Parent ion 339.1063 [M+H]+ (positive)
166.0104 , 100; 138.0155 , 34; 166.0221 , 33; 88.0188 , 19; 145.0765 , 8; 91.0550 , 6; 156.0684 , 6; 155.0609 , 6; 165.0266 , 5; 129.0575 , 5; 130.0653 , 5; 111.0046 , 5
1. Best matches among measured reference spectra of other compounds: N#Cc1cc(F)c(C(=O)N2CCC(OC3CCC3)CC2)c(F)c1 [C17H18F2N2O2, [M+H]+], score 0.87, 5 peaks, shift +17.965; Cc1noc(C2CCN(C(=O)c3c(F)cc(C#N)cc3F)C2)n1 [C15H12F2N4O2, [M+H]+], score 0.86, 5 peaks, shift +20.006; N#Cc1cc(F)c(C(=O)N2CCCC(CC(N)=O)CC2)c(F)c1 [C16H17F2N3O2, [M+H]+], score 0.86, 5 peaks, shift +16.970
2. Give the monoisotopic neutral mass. 338.0979
3. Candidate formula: C18H12F2N4O
4. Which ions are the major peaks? 166.0104 C8H2F2NO+; 165.0266 C8H3F2N2+; 156.0684 C10H8N2+; 155.0609 C10H7N2+; 145.0765 C9H9N2+; 138.0155 C7H2F2N+; 111.0046 C6HF2+
5. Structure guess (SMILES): c1cccc(C)c1-n1nccc1NC(=O)c1c(F)cc(C#N)cc1F
6. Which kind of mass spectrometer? Bruker timsTOF Pro 2
7. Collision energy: 60 eV
8. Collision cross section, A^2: 177.7
